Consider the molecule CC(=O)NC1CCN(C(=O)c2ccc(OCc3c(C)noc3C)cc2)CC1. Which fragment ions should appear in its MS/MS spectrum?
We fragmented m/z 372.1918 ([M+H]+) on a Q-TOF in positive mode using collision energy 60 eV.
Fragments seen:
      m/z    I(rel)
-------------------
  121.030       100
   93.034        23
  110.060         5
